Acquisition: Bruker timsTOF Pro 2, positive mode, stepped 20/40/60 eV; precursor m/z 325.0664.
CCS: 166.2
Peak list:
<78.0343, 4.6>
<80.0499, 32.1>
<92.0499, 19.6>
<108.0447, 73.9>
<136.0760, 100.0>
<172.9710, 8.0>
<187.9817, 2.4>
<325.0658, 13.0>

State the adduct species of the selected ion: [M+H]+
Monoisotopic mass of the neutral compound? 324.0586
Interpret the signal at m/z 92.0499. C6H6N+
The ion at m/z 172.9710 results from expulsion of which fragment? C8H12N2O
Formula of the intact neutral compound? C13H17BrN4O
Deduced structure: n1cccc(CNCc2nn(C)cc2Br)c1OCC
Name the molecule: [(4-bromo-1-methyl-1H-pyrazol-3-yl)methyl][(2-ethoxypyridin-3-yl)methyl]amine
